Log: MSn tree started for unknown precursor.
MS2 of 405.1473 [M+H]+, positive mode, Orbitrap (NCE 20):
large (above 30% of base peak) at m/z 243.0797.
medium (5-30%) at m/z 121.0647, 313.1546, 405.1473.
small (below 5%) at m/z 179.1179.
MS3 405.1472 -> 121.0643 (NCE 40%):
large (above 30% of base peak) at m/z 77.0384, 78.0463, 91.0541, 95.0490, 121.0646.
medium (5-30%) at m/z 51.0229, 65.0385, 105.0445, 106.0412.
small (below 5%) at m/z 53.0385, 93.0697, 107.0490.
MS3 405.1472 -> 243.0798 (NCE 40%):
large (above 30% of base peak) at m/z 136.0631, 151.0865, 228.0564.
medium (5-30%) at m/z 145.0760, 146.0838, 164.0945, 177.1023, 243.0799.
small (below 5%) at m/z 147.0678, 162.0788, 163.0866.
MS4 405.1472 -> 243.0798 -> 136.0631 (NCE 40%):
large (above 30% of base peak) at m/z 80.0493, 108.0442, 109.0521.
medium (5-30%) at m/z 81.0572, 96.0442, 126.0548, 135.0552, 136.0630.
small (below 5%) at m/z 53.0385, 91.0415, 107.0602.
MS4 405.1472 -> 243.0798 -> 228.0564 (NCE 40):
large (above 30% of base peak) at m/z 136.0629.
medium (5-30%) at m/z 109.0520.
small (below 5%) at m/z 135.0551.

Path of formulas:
C20H25N2O5S+ -(C12H16N2O4S)-> C8H9O+
C20H25N2O5S+ -(C10H10O2)-> C10H15N2O3S+ -(C3H7O2S)-> C7H8N2O+
C20H25N2O5S+ -(C10H10O2)-> C10H15N2O3S+ -(CH3)-> C9H12N2O3S+
Q: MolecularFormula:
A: C20H24N2O5S
Q: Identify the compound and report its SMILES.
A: COc1ccc(CCC(=O)Nc2cc(N3CCCS3(=O)=O)ccc2OC)cc1
